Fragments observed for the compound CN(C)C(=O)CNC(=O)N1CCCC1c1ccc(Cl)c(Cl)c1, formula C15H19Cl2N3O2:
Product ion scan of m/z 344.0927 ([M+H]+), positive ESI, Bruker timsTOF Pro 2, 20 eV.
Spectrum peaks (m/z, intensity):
BEGIN PEAKS
103.0875  0.050 <C4H11N2O+>
129.0665  0.154 <C5H9N2O2+>
199.0087  0.080 <C10H9Cl2+>
216.0349  0.072 <C10H12Cl2N+>
242.0143  0.667 <C11H10Cl2NO+>
271.0410  0.218 <C12H13Cl2N2O+>
299.0356  1.000 <C13H13Cl2N2O2+>
END PEAKS
CCS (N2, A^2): 178.1
